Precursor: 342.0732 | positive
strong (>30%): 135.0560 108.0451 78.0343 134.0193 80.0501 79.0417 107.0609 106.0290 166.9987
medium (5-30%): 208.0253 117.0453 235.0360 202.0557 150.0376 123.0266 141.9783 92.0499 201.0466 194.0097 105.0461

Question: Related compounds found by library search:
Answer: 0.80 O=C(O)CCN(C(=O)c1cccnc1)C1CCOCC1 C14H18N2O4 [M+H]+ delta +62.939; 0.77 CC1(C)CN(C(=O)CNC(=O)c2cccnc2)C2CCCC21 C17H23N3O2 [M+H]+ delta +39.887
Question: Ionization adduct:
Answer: [M+H]+
Question: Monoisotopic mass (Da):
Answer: 341.0657
Question: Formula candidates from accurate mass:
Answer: C17H15N3OS2 (+0.8 ppm), C10H12F4N5O2P (-1.6 ppm), C10H12FN9S2 (+5.3 ppm), C11H9F2N7O4 (-7.3 ppm); 98 CHNOPSFCl formulas within 10 ppm
Question: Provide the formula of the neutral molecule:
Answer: C17H15N3OS2
Question: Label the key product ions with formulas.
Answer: 135.0560 C7H7N2O+; 108.0451 C6H6NO+; 78.0343 C5H4N+
Question: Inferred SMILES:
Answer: c1ccncc1C(=O)N1CCc2sc(-c3csc(C)n3)cc2C1
Question: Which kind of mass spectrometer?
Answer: Bruker timsTOF Pro 2
Question: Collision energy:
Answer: 60 eV
Question: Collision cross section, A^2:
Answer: 170.1
